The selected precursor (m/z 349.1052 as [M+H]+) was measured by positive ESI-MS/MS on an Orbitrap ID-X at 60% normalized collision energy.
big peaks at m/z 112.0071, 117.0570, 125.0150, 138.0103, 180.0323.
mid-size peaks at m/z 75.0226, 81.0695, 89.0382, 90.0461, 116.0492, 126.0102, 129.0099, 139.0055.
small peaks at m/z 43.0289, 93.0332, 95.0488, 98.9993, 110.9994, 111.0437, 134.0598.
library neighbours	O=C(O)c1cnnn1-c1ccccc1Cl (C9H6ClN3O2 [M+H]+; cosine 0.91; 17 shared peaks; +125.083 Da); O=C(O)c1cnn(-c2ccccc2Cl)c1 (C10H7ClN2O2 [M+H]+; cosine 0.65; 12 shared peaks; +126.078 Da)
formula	C16H17ClN4O3
diagnostic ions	125.0150 = chlorobenzyl
smiles	O=C(NC1CCC(C(=O)O)CC1)c1cnnn1-c1ccccc1Cl
